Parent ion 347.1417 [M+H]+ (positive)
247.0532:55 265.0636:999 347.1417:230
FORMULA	C18H22N2O3S
SMILES	Cc1ccc(N=C2SC(CC(=O)O)C(=O)N2C2CCCCC2)cc1
INSTRUMENT	Orbitrap ID-X
COLLISION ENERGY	NCE 20
